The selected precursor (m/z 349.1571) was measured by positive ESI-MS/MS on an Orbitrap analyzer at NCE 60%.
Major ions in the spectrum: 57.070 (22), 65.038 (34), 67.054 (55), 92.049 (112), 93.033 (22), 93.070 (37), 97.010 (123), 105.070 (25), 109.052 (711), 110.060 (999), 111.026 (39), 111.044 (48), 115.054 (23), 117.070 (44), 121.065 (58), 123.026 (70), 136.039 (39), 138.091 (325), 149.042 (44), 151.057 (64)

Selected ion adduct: [M+H]+. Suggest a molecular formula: C18H24N2O3S. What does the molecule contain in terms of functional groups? alcohol, urea, benzene ring, thiophene. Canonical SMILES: CCOc1ccccc1NC(=O)NCCC(CCO)c1cccs1.
